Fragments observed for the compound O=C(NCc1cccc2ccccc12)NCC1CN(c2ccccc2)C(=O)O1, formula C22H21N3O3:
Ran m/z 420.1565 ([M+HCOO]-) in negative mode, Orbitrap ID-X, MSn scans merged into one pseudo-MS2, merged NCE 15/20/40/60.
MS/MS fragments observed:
30-100%: 41.9983 [CNO-] 44.9976 [CHO2-] 191.0817 [C10H11N2O2-] 330.1601 [C21H20N3O-]
5-30%: 44.0140 [CH2NO-] 92.0504 [C6H6N-] 141.0708 [C11H9-] 146.0610 [C9H8NO-] 147.0923 [C9H11N2-] 374.1498 [C22H20N3O3-] 420.1556
0-5%: 116.0505 [C8H6N-] 181.0768 [C12H9N2-]
